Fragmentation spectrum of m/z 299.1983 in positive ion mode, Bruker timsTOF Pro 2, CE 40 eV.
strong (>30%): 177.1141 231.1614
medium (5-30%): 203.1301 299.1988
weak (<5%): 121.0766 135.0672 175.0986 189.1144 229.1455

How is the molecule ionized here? [M+H]+. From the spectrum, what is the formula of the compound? C16H22N6. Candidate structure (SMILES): c1cnn(C2CCN(c3cc(N4CCCC4)ncn3)CC2)c1.
